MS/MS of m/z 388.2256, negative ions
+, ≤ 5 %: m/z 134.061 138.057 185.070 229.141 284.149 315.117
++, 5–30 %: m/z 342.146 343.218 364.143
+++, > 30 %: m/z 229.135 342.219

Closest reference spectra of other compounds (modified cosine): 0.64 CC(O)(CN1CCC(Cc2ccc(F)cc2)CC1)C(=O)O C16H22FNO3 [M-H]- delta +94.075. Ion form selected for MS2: [M+HCOO]-. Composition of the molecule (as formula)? C20H29N3O2. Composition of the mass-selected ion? C21H30N3O4-. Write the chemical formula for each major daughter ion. 342.219 C20H28N3O2-, 229.135 C14H17N2O-. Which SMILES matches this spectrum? CC(C)(C)CNC(=O)c1ccc(C(=O)N2CCCC3CNCC32)cc1. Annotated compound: 4-[(4aS,7aS)-octahydro-1H-pyrrolo[3,4-b]pyridine-1-carbonyl]-N-(2,2-dimethylpropyl)benzamide. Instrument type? Bruker timsTOF Pro 2. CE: 20/40/60 eV combined. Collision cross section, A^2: 197.3.
